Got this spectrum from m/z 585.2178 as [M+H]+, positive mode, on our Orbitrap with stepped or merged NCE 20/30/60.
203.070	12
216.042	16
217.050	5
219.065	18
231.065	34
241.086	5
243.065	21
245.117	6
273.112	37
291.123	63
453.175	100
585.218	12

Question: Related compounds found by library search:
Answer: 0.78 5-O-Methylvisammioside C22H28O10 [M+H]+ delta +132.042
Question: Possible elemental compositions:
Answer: C27H36O14 (0.0 ppm), C21H38Cl2F4N6O2S (+2.6 ppm), C21H41ClO16 (+3.8 ppm); 337 CHNOPSFCl formulas within 5 ppm
Question: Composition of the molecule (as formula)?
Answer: C27H36O14
Question: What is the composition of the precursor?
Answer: C27H37O14+
Question: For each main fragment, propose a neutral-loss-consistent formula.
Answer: 453.175 C22H29O10+; 291.123 C16H19O5+; 273.112 C16H17O4+; 243.065 C14H11O4+; 231.065 C13H11O4+
Question: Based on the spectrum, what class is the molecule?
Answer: Organoheterocyclic compounds > Benzopyrans
Question: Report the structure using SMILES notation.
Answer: COc1c2c(cc3oc(C)cc(=O)c13)OC(C(C)(C)OC1OC(COC3OCC(O)(CO)C3O)C(O)C(O)C1O)C2
